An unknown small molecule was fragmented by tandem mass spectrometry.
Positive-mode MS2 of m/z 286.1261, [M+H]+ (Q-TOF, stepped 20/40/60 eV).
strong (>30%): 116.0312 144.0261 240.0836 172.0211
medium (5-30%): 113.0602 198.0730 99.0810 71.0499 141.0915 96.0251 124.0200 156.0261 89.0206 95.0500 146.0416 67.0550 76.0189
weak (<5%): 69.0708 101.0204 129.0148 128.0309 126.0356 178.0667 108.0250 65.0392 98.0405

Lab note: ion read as [M+H]+, so M = 286.1261 - 1.0073 = 285.1188 Da.
Candidate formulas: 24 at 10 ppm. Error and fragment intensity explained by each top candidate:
C14H17F2NO3 +4.1 ppm, 95%
C8H19N3O8 +5.6 ppm, 46%
C8H18F2N5O2P +7.7 ppm, 61%
C17H16FNO2 +8.1 ppm, 41%
C7H14F3N7O2 +9.5 ppm, 56%
Formula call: C14H17F2NO3 | +4.1 ppm | RDBE 6
Explained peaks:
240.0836 C12H12F2NO2+, loss of ethanol (C2H6O)
172.0211 C7H4F2NO2+, loss of C7H14O
144.0261 C6H4F2NO+, loss of C8H14O2
116.0312 C5H4F2N+, loss of C9H14O3
113.0602 C6H9O2+, loss of C8H9F2NO
Likely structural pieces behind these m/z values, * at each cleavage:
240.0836 *C1CC(CC(=O)Nc2c(O)cc(F)cc2F)C1
172.0211 *C(=O)Nc1c(O)cc(F)cc1F
144.0261 *Nc1c(O)cc(F)cc1F
113.0602 *OC1CC(CC(*)=O)C1
The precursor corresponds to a C14H17F2NO3 species with structure N(C(=O)CC1CC(OCC)C1)c1c(O)cc(F)cc1F.
